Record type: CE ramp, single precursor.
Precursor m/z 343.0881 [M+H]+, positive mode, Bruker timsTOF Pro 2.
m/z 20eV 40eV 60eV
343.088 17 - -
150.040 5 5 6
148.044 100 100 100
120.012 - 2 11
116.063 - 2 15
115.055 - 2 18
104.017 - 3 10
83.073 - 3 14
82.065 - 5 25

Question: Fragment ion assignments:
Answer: 148.044 C5H10NO2S+, 120.012 C3H6NO2S+, 116.063 C9H8+, 115.055 C9H7+, 83.073 C5H9N+, 82.065 C5H8N+
Question: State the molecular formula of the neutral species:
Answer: C15H19ClN2O3S
Question: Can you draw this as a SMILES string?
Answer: C1CC1(NC(=O)CN1CCS(=O)(=O)CC1)c1cccc(Cl)c1
